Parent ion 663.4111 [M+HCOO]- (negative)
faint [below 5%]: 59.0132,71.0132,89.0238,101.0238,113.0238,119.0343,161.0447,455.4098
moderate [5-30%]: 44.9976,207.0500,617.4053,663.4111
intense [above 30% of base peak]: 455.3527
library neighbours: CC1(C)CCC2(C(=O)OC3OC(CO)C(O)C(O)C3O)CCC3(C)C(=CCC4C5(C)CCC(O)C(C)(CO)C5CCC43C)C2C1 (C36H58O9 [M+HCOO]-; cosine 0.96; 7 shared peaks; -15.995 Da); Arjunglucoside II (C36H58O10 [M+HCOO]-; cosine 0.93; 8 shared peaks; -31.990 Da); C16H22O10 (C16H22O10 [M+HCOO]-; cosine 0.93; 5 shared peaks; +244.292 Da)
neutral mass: 618.4132
formula: C36H58O8
fragments: 455.3527 C30H47O3-; 207.0500 C7H11O7-; 44.9976 CHO2-
diagnostic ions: 59.0132 = acetate or sugar cross-ring ion
class: Lipids and lipid-like molecules > Prenol lipids
np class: Terpenoids / Triterpenoids / Oleanane triterpenoids
groups: ester; alcohol; glycoside
smiles: C12CCC3(C)C(CC=C4C5CC(C)(C)CCC5(C(=O)OC5OC(CO)C(O)C(O)C5O)CCC43C)C1(C)CCC(O)C2(C)C
reported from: Panax japonicus, Hemsleya macrosperma, Hemsleya graciliflora, Hemsleya chinensis, among others
instrument: Orbitrap ID-X
collision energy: NCE 20/30/60 merged
